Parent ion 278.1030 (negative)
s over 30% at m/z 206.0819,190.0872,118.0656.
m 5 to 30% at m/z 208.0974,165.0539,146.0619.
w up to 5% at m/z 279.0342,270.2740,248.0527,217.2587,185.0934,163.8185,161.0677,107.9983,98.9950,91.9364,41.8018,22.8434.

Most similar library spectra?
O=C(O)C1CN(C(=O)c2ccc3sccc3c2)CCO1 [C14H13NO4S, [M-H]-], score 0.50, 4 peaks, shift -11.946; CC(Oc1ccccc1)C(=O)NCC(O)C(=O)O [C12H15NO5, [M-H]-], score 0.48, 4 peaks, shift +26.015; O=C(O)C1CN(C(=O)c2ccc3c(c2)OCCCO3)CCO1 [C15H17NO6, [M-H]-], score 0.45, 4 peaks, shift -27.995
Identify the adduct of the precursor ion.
[M-H]-
Monoisotopic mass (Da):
279.1107
Candidate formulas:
C14H17NO5 (-1.4 ppm), C9H18ClN5O3 (+1.6 ppm), C12H16F3NO3 (+7.3 ppm); 20 CHNOPSFCl formulas within 10 ppm
Which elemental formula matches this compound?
C14H17NO5
Major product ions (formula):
208.0974 C11H14NO3-; 206.0819 C11H12NO3-; 190.0872 C11H12NO2-; 146.0619 C9H8NO-; 118.0656 C8H8N-
Annotated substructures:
carboxylic acid; amide; methoxy; benzene ring; morpholine
Propose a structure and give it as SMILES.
COCc1cccc(C(=O)N2CCOC(C(=O)O)C2)c1
MS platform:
Bruker timsTOF Pro 2
CE:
40 eV
Collision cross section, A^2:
164.1
